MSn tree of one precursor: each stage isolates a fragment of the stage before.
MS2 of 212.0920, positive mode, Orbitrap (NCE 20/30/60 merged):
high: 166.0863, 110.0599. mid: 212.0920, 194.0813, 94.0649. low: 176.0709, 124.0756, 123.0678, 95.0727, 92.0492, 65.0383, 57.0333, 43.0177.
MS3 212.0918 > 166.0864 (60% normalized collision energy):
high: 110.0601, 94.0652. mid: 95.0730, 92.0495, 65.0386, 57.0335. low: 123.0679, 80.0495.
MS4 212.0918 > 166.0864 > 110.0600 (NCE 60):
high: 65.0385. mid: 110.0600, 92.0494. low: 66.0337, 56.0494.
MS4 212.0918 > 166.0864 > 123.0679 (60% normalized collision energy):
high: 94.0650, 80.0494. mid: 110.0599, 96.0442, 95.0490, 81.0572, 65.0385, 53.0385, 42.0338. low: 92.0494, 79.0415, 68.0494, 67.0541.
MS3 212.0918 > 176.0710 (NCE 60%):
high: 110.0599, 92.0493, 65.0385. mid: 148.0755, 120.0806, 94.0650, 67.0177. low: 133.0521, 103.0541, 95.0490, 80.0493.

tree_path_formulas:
C10H14NO4+ -(CH2O2)-> C9H12NO2+ -(C3H4O)-> C6H8NO+
C10H14NO4+ -(CH2O2)-> C9H12NO2+ -(C2H3O)-> C7H9NO+
C10H14NO4+ -(H4O2)-> C10H10NO2+
Determine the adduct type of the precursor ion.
[M+H]+
Molecular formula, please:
C10H13NO4
Suggested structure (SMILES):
Cc1ccn(CC(C)(O)C(=O)O)c(=O)c1
